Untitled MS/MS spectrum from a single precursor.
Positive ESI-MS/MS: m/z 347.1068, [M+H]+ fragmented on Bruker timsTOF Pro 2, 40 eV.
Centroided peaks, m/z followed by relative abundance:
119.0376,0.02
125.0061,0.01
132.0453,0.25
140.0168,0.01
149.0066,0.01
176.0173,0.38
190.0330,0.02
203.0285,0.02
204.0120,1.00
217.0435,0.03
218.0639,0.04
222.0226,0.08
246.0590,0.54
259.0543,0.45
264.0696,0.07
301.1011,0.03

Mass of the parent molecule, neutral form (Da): 346.0987. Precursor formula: C17H19N2O4S+. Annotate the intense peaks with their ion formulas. 259.0543 C13H11N2O2S+; 246.0590 C13H12NO2S+; 218.0639 C12H12NOS+; 204.0120 C10H6NO2S+; 176.0173 C9H6NOS+. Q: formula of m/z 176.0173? C9H6NOS+. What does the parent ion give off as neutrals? C4H8O2 (C4H8O2) to 259.0543. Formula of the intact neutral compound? C17H18N2O4S. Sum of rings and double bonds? 10. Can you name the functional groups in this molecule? carboxylic acid; amide; benzene ring; thiazole. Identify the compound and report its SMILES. CC(C)Oc1ccc(-c2nc(C(=O)NC3(C(=O)O)CC3)cs2)cc1. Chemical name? 1-{2-[4-(propan-2-yloxy)phenyl]-1,3-thiazole-4-amido}cyclopropane-1-carboxylic acid.
